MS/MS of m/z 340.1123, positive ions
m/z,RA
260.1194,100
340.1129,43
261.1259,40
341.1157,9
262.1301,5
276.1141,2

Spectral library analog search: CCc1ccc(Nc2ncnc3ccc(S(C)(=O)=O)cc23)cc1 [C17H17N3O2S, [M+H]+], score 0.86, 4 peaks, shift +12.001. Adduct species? [M+H]+. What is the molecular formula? C18H17N3O2S. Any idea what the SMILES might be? CS(=O)(=O)c1ccc2ncnc(Nc3ccc4c(c3)CCC4)c2c1. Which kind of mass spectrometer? Bruker timsTOF Pro 2. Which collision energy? 40 eV. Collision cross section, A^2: 188.0.
